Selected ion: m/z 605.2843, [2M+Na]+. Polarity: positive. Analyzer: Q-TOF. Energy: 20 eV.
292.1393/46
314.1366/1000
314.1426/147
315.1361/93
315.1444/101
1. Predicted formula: C16H21NO4
